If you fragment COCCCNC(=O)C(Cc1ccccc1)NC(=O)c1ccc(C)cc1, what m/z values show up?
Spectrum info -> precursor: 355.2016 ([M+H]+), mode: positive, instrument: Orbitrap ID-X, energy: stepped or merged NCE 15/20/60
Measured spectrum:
58.065	16	C3H8N+
73.064	3	C4H9O+
90.091	90	C4H12NO+
91.054	5	C7H7+
109.064	5
119.049	100	C8H7O+
238.122	35	C16H16NO+
266.117	24	C17H16NO2+
